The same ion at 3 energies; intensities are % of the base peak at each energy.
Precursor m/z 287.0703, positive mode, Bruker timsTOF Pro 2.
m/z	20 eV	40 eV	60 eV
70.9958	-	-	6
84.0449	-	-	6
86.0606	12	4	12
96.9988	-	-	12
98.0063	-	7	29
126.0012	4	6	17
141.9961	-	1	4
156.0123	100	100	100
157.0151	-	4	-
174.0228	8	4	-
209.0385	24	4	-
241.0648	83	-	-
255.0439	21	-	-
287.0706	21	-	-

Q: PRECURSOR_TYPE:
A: [M+H]+
Q: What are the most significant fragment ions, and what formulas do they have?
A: 255.0439 C10H11N2O4S+, 241.0648 C10H13N2O3S+, 209.0385 C9H9N2O2S+, 156.0123 C6H6NO2S+, 126.0012 C5H4NOS+, 98.0063 C4H4NS+, 96.9988 C4H3NS+, 86.0606 C4H8NO+
Q: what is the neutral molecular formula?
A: C11H14N2O5S
Q: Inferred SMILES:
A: COCc1nc(C(=O)N2CCOCC2C(=O)O)cs1
